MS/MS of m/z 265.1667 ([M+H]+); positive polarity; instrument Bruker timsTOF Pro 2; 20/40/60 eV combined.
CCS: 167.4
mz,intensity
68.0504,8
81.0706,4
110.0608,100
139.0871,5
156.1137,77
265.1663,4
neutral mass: 264.1586
candidate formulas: C13H20N4O2 (+3.0 ppm), C12H25ClN2O2 (-3.9 ppm), C8H21ClN8 (+6.3 ppm), C12H24O6 (+8.1 ppm), C10H24N4O2S (-9.7 ppm); 8 CHNOPSFCl formulas within 10 ppm
formula: C13H20N4O2
fragments: 156.1137 C7H14N3O+, 110.0608 C6H8NO+, 68.0504 C4H6N+
smiles: Cc1noc(C)c1CNc1nnc(CCC(C)C)o1
